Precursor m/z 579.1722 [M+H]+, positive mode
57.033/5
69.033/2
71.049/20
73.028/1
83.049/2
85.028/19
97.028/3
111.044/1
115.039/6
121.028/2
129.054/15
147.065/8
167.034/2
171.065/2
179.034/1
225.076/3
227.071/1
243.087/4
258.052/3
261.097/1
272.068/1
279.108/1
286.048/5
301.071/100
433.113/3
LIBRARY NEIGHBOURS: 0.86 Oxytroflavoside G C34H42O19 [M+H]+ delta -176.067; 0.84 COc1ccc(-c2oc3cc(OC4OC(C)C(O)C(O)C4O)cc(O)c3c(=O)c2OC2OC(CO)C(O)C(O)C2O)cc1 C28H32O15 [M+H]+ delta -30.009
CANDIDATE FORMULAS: C30H36Cl2O5S (-1.9 ppm), C27H30O14 (+2.4 ppm), C15H30F4N6O11S (+3.4 ppm), C26H25F3N4O8 (+4.3 ppm); 392 CHNOPSFCl formulas within 5 ppm
FORMULA: C27H30O14
FRAGMENTS: 301.071 C16H13O6+, 147.065 C6H11O4+, 129.054 C6H9O3+, 85.028 C4H5O2+, 71.049 C4H7O+
CLASS: Flavonoid glycosides
SMILES: c1c(OC)cc(O)c2c(=O)c(OC3OC(CO)C(O)C3OC3OC(C)C(O)C(O)C3O)c(-c3ccc(O)cc3)oc12
INSTRUMENT: Orbitrap ID-X
COLLISION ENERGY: merged NCE 15/20/60
